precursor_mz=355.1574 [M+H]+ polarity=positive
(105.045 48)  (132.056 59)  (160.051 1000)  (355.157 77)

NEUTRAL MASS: 354.1492
CANDIDATE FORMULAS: C13H25Cl2FN6 (-0.2 ppm), C9H20F2N10OS (-2.6 ppm), C19H19FN4O2 (+2.6 ppm), C10H22F4N4O5 (-7.1 ppm), C17H29Cl2FO2 (-7.7 ppm); 65 CHNOPSFCl formulas within 10 ppm
FORMULA: C19H19FN4O2
RDBE: 12
GROUPS: amide; benzene ring; piperidine; pyrazole; pyrimidine; aryl fluoride
SMILES: n1c(C)ccn2ncc(C(=O)N3CCC(Oc4ccc(F)cc4)CC3)c12
INSTRUMENT: Bruker timsTOF Pro 2
COLLISION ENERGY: 20/40/60 eV combined
CCS: 186.6
